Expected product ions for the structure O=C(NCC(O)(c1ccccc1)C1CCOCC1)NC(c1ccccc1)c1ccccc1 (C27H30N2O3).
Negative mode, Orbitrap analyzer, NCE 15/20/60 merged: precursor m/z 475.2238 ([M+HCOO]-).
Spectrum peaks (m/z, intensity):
41.998: 81 "CNO-"
44.998: 367
74.024: 44
112.076: 91 "C6H10NO-"
140.071: 82 "C7H10NO2-"
142.087: 220 "C7H12NO2-"
191.107: 61 "C12H15O2-"
208.076: 152 "C14H10NO-"
220.133: 137 "C13H18NO2-"
246.113: 218 "C14H16NO3-"
429.218: 999 "C27H29N2O3-"
475.223: 69
